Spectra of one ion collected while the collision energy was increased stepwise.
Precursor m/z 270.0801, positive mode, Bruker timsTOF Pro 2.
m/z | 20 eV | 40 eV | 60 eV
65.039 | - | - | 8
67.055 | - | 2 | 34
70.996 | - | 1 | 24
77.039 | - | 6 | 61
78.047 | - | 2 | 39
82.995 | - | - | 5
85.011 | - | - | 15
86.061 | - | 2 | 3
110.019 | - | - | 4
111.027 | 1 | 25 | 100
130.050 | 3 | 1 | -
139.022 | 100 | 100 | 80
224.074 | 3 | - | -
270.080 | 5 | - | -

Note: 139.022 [C7H7OS+] is the top peak at low CE, replaced by 111.027 [C6H7S+] once the energy is high.
1. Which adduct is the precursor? [M+H]+
2. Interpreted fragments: 139.022 C7H7OS+; 111.027 C6H7S+
3. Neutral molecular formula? C12H15NO4S
4. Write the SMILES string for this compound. Cc1cc(C(=O)N2CCOC(C(=O)O)C2)c(C)s1
